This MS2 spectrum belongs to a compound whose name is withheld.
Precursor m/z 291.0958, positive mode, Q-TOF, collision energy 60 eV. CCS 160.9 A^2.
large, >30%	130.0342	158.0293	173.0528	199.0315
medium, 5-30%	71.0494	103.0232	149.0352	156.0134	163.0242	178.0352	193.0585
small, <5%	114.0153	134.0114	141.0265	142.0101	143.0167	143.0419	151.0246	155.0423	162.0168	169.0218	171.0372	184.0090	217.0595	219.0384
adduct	[M+H]+
formula	C12H13F3N2O3
name	N-[4-methoxy-6-(trifluoromethyl)pyridin-3-yl]oxolane-2-carboxamide
smiles	C1COC(C(=O)Nc2cnc(C(F)(F)F)cc2OC)C1
